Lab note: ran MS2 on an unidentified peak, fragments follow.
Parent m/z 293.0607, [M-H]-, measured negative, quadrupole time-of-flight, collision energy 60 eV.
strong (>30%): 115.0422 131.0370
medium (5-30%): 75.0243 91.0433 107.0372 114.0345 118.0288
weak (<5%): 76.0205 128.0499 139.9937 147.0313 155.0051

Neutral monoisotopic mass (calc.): 294.0674
Which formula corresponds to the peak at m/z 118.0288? C7H4NO-
For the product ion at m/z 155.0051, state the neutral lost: C7H8NO2
Which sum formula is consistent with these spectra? C13H14N2O4S
What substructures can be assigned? amide; sulfone; benzene ring
Proposed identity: N-[4-(ethanesulfonyl)phenyl]-3-methyl-1,2-oxazole-5-carboxamide
Translate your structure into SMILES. CCS(=O)(=O)c1ccc(NC(=O)c2cc(C)no2)cc1
